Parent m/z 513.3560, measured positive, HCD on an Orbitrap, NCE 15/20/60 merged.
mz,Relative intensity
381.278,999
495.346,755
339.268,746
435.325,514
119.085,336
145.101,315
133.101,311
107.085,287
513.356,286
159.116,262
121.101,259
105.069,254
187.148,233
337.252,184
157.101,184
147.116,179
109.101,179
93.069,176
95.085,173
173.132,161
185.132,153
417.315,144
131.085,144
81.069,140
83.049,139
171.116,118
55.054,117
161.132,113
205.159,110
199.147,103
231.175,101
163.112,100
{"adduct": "[M+H-H2O]+", "precursor_ion": "C32H49O5+", "fragments": "495.346 C32H47O4+; 435.325 C30H43O2+; 381.278 C26H37O2+; 339.268 C24H35O+; 145.101 C11H13+; 133.101 C10H13+; 119.085 C9H11+; 107.085 C8H11+", "neutral_losses": "H2O (water) to 495.346", "formula": "C32H50O6", "rdbe": "8", "class": "Lipids and lipid-like molecules / Prenol lipids", "groups": "ester; ketone; alcohol; steroid-type tetracycle", "smiles": "CC(=O)OC(C1CC(C)C2=C3CC(O)C4C5(C)CCC(=O)C(C)(C)C5CCC4(C)C3(C)CC2O1)C(C)(C)O", "name": "Alisol F 24-acetate"}
